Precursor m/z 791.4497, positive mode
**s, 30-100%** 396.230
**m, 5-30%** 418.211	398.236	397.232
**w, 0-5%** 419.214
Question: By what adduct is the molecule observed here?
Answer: [2M+H]+
Question: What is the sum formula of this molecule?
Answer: C23H29N3O3
Question: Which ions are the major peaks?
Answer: 396.230 C23H30N3O3+
Question: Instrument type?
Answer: Bruker timsTOF Pro 2
Question: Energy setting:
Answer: 20 eV
Question: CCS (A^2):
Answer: 279.5
